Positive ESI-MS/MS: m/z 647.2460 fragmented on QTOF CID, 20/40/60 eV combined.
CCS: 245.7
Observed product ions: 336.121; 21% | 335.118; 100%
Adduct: [2M+Na]+
Formula: C18H17FN2O2
